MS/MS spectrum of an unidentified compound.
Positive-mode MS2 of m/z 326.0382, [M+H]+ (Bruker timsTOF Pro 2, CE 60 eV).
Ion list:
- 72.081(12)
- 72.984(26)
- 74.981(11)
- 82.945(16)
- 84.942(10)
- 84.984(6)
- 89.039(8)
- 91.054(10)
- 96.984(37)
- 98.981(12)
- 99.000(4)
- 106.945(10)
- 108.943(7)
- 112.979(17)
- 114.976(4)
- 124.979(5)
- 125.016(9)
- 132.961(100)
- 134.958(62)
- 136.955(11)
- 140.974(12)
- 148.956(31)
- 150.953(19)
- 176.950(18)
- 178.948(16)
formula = C12H17Cl2NO3S
smiles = O=S(=O)(c1cc(Cl)c(OCC)cc1Cl)N(CC)CC
